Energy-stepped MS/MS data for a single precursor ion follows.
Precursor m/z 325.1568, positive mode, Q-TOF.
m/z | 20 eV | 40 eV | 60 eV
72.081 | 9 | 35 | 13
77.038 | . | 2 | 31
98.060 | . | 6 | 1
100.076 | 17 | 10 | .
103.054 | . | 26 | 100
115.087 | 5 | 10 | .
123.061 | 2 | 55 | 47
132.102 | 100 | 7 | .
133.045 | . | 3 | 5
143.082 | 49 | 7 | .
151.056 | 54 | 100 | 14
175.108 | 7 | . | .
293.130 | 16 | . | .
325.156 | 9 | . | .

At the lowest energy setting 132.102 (C6H14NO2+) is the base peak; at the highest, 103.054 (C8H7+) is.
adduct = [M+H]+
formula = C16H21FN2O4
smiles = COC(=O)C(C)(C)CNC(=O)NC1CCOc2ccc(F)cc21
